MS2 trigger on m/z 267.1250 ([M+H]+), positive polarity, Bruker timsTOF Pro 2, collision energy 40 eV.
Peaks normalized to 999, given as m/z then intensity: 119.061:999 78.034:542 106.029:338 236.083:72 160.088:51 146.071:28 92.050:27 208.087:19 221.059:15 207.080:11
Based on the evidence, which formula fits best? C15H14N4O
Structure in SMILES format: CN(C(=O)c1cccnc1)c1nc2ccccc2n1C
Identified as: N-methyl-N-(1-methyl-1H-1,3-benzodiazol-2-yl)pyridine-3-carboxamide
